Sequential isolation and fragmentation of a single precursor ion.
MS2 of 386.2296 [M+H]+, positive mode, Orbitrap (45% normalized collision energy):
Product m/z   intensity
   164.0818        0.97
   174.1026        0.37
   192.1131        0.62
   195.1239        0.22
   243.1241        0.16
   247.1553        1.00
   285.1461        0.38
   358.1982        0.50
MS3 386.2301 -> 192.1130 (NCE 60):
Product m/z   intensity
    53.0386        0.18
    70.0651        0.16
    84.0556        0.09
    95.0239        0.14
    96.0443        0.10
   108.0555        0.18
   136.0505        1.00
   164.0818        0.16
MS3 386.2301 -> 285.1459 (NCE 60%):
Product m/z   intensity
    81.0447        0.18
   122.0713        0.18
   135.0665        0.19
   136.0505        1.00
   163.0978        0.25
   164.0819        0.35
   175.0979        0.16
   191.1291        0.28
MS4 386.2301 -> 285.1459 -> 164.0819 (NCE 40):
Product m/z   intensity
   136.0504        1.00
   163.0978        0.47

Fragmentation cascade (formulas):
C19H28N7O2+ -(C9H14N4O)-> C10H14N3O+
C19H28N7O2+ -(C5H11NO)-> C14H17N6O+ -(C6H7N3)-> C8H10N3O+
1. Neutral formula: C19H27N7O2
2. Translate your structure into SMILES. CCOc1ccnc(NC2CCN(c3nc(C(=O)N(C)C)nc(C)c3C)C2)n1
